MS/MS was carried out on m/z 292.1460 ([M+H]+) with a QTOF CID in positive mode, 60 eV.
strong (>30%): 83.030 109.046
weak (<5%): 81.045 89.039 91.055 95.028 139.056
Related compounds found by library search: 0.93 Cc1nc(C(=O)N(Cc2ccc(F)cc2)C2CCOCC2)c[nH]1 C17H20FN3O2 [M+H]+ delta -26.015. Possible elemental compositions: C16H22NO2P (-0.3 ppm), C17H22ClNO (-0.9 ppm), C15H18FN3O2 (+1.4 ppm), C12H19F2N3O3 (-2.5 ppm); 18 CHNOPSFCl formulas within 10 ppm. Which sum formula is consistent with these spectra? C15H18FN3O2. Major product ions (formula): 109.046 C7H6F+; 89.039 C7H5+; 83.030 C5H4F+. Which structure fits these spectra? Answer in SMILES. c1c(F)ccc(OC)c1CNC1CCOC1c1ccn[nH]1.
